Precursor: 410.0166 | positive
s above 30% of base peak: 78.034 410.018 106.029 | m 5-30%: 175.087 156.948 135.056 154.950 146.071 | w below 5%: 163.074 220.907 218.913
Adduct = [M+H]+
Formula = C16H16BrN3O3S
Fragments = 175.087 C10H11N2O+, 154.950 C6H4Br+, 146.071 C8H8N3+, 135.056 C7H7N2O+, 106.029 C6H4NO+, 78.034 C5H4N+
Groups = amide, sulfonamide, benzene ring, pyridine, pyrrolidine, aryl bromide
Smiles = O=C(c1ccccn1)N1CCC(NS(=O)(=O)c2ccc(Br)cc2)C1
Instrument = Bruker timsTOF Pro 2
Collision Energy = stepped 20/40/60 eV
Ccs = 185.0
